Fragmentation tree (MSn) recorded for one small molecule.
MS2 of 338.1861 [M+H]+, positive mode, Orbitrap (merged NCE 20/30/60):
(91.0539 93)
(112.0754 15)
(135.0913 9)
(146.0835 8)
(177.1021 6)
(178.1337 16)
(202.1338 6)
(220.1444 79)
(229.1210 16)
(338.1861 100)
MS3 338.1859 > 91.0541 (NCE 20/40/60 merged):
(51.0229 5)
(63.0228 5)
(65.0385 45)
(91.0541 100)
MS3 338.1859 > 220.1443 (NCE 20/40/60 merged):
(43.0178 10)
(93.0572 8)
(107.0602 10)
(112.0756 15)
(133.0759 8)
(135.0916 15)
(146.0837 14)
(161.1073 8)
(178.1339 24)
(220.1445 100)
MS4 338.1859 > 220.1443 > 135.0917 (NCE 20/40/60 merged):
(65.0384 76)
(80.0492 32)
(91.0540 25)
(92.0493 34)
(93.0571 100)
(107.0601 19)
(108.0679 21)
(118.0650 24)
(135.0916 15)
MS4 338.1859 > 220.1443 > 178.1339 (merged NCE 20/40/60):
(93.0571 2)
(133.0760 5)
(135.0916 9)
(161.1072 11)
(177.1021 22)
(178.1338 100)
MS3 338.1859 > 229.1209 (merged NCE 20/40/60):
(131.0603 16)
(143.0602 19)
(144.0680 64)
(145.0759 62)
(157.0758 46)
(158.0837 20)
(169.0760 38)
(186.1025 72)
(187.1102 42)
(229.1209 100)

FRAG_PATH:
C20H24N3O2+ -(C13H17N3O2)-> C7H7+
C20H24N3O2+ -(C8H6O)-> C12H18N3O+ -(C4H7NO)-> C8H11N2+
C20H24N3O2+ -(C8H6O)-> C12H18N3O+ -(C2H2O)-> C10H16N3+
C20H24N3O2+ -(C7H9O)-> C13H15N3O+
FORMULA: C20H23N3O2
SMILES: CC(=O)N1CCN(c2ccccc2NC(=O)Cc2ccccc2)CC1
